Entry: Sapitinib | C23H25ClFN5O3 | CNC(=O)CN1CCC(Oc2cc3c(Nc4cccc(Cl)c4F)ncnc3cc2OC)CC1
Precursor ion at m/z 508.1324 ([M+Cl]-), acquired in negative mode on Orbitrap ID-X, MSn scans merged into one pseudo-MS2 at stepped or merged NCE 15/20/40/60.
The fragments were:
226.017: 5.1
254.012: 9.8
255.019: 4.7
268.027: 15.0
282.006: 18.0
283.014: 41.2
284.022: 4.5
296.022: 21.1
297.030: 3.3
298.038: 11.1
365.080: 6.7
452.148: 13.7
472.154: 100.0
